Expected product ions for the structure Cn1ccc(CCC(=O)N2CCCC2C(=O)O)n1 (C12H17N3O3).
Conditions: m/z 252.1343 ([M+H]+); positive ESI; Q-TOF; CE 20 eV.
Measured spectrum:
# ABUNDANT, 30-100%
137.072
# LESS ABUNDANT, 5-30%
95.061; 109.077; 252.135
